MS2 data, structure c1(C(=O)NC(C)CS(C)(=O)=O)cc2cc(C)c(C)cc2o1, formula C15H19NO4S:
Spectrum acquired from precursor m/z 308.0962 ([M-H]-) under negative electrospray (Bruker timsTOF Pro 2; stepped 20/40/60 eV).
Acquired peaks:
Major [30-100%]	63.9633 [O2S-]	78.9865 [CH3O2S-]	93.0020 [C2H5O2S-]	308.0962 [C15H18NO4S-]
Moderate [5-30%]	77.9789 [CH2O2S-]	145.0657 [C10H9O-]
Minor [0-5%]	162.0225 [C5H8NO3S-]
CCS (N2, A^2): 179.9
